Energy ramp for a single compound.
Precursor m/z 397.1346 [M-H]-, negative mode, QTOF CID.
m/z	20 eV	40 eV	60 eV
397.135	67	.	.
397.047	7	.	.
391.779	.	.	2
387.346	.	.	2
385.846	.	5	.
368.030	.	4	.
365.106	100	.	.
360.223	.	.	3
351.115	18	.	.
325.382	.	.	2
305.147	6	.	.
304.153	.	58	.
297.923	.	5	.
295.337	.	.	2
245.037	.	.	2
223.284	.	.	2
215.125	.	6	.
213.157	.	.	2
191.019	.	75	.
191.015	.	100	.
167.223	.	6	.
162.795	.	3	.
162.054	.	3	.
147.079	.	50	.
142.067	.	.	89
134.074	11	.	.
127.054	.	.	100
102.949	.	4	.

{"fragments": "365.106 C19H17N4O2S-; 191.019 C10H7O2S-", "formula": "C20H22N4O3S", "smiles": "COC1CC(c2nc(C3CC3)n[nH]2)N(S(=O)(=O)c2cccc3ccccc23)C1", "name": "3-cyclopropyl-5-[(2S,4R)-4-methoxy-1-(naphthalene-1-sulfonyl)pyrrolidin-2-yl]-1H-1,2,4-triazole"}
